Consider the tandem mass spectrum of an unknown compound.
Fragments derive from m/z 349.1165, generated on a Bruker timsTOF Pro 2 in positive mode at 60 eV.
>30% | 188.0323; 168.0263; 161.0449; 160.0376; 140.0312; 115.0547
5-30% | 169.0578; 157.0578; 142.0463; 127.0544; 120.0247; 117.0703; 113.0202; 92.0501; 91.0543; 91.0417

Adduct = [M+H]+
Neutral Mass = 348.1086
Precursor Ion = C18H16F3N2O2+
Fragments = 188.0323 C8H5F3NO+, 161.0449 C7H6F3N+, 160.0376 C7H5F3N+, 140.0312 C7H4F2N+, 120.0247 C7H3FN+, 117.0703 C9H9+, 115.0547 C9H7+, 91.0543 C7H7+
Formula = C18H15F3N2O2
Rdbe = 11
Groups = amide; benzene ring; pyridine; furan; trifluoromethyl
Name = N-[2-(1-benzofuran-2-yl)ethyl]-2-methyl-6-(trifluoromethyl)pyridine-3-carboxamide
Smiles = Cc1nc(C(F)(F)F)ccc1C(=O)NCCc1cc2ccccc2o1
